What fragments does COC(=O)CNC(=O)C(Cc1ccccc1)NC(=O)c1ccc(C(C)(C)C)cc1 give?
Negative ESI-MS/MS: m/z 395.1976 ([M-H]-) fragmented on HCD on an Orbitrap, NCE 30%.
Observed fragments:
186.055 100
176.107 51
218.081 21
319.179 7
41.998 6 CNO-
84.008 2
